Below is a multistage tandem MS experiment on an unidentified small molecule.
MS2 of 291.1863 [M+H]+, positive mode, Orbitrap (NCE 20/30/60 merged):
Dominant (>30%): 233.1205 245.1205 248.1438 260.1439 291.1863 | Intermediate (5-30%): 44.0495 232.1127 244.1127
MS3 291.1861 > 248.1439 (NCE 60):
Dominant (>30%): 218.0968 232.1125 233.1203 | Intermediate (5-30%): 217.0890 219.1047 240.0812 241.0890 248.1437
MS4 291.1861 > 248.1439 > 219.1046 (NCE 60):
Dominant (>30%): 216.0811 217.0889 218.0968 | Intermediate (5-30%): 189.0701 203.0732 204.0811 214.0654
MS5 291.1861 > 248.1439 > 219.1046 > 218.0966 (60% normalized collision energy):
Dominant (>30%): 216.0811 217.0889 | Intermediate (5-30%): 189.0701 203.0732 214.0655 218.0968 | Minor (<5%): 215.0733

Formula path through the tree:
C20H23N2+ -(C2H5N)-> C18H18N+ -(C2H5)-> C16H13N+ -(H)-> C16H12N+
formula: C20H22N2
smiles: C1(=C2c3ccccc3CCc3cccnc32)CCN(C)CC1
name: Azatadine
